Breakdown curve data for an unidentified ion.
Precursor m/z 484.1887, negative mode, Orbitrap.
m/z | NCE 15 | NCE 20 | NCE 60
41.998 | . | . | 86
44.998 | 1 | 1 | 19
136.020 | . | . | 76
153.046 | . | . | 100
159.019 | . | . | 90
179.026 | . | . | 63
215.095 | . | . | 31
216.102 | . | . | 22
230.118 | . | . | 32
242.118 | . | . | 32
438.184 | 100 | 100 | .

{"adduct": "[M+HCOO]-", "fragments": "438.184 C24H25FN3O4-; 242.118 C15H16NO2-; 230.118 C14H16NO2-; 216.102 C13H14NO2-; 159.019 C8H3N2O2-; 136.020 C7H3FNO-; 41.998 CNO-", "formula": "C24H26FN3O4", "smiles": "CC1c2cc3c(cc2C2(CCCC2)CN1C(=O)Nc1ccc(F)c(C(N)=O)c1)OCCO3"}
